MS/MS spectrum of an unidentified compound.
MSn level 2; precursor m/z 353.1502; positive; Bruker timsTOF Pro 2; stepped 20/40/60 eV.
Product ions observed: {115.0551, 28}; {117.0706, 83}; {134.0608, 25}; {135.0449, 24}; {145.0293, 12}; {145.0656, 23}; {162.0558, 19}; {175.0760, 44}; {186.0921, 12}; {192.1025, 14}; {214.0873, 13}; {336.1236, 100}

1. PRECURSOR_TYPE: [M+NH4]+
2. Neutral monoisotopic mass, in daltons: 335.1149
3. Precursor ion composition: C15H22ClN6O2+
4. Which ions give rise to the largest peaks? 336.1236 C15H19ClN5O2+, 186.0921 C12H12NO+, 117.0706 C9H9+, 115.0551 C9H7+
5. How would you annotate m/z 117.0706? C9H9+
6. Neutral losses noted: H3N (ammonia from the adduct) to 336.1236
7. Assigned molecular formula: C15H18ClN5O2
8. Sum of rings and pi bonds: 9
9. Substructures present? amide, alcohol, aniline nitrogen, benzene ring, piperazine, aryl chloride
10. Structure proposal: O=C(Cn1cc(CO)nn1)N1CCN(c2cccc(Cl)c2)CC1
